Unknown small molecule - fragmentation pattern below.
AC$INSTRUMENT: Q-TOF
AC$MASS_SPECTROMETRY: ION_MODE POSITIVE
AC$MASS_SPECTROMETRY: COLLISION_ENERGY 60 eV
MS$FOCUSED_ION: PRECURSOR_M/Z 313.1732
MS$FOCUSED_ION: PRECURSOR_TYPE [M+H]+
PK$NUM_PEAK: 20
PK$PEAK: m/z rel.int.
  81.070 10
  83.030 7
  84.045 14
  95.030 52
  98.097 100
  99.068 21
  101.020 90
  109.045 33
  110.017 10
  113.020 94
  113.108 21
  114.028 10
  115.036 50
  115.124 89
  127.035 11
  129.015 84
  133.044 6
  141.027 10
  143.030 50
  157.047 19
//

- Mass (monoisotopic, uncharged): 312.1649
- What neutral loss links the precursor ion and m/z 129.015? C10H20N2O
- Which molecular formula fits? C16H22F2N2O2
- Double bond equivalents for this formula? 6
- Tentative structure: CC1CN(C(=O)CCCOc2ccc(F)cc2F)CC(C)N1
